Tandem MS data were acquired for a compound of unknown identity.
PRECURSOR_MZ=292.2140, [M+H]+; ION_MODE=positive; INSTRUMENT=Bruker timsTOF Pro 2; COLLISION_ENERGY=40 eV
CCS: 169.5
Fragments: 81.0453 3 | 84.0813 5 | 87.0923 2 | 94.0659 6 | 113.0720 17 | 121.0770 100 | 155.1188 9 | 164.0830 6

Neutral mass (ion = [M+H]+): 292.2140 - 1.0073 = 291.2067 Da.
Only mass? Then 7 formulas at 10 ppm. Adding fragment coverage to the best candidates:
C12H26FN5O2 -1.1 ppm, 100%
C15H25N5O +2.8 ppm, 100%
C13H30N3O2P -2.9 ppm, 94%
C14H30ClN3O -3.5 ppm, 77%
Coverage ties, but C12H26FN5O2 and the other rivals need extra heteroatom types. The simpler C15H25N5O is right (+2.8 ppm; RDBE 6).
Assign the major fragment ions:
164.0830 C8H10N3O+, loss of C7H16N2
155.1188 C8H15N2O+, loss of C7H11N3
121.0770 C7H9N2+, loss of C8H17N3O
113.0720 C5H9N2O+, loss of C10H17N3
94.0659 C6H8N+, loss of C9H18N4O
84.0813 C5H10N+, loss of C10H16N4O
81.0453 C4H5N2+, loss of C11H21N3O
The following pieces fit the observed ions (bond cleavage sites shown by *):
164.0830 *C(=O)NC1CCCn2nccc21
155.1188 *C(=O)N1CC(C)C(N(C)C)C1
121.0770 *C1CCCn2nccc21
81.0453 *Cn1nccc1*
Annotation: CC1CN(C(=O)NC2CCCn3nccc32)CC1N(C)C, C15H25N5O
